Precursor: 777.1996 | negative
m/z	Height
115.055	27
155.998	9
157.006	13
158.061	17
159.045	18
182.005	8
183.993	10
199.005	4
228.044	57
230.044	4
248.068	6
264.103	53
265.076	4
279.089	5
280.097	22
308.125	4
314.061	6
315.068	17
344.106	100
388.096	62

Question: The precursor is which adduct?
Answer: [2M-H]-
Question: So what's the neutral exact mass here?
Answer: 389.1030
Question: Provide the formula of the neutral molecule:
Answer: C20H20ClNO5
Question: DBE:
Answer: 11
Question: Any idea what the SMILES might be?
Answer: CCOc1c(Cl)cc(C(=O)NC2(C(=O)O)Cc3ccccc3C2)cc1OC
Question: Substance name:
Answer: 2-(3-chloro-4-ethoxy-5-methoxybenzamido)-2,3-dihydro-1H-indene-2-carboxylic acid
Question: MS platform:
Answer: Bruker timsTOF Pro 2
Question: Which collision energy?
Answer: 60 eV
Question: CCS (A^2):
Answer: 277.7
